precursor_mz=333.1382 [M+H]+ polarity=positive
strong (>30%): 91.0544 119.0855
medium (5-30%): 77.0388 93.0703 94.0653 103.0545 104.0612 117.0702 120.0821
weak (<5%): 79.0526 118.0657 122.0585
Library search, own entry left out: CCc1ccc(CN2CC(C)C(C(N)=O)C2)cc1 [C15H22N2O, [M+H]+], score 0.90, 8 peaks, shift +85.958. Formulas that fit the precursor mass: C16H20N4O2S (+0.7 ppm), C11H24O11 (-2.8 ppm), C14H25N2O3PS (-4.3 ppm), C12H20N4O7 (-6.9 ppm), C12H16N10S (+8.8 ppm); 63 CHNOPSFCl formulas within 10 ppm. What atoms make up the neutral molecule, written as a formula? C16H20N4O2S. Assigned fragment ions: 119.0855 C9H11+; 117.0702 C9H9+; 103.0545 C8H7+; 91.0544 C7H7+; 77.0388 C6H5+. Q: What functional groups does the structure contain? amide; urea; benzene ring; thiazole. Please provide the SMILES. Cc1cccc(C)c1CN(C)C(=O)NCc1nc(C(N)=O)cs1. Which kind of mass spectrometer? Bruker timsTOF Pro 2. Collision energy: 60 eV. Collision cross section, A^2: 185.4.
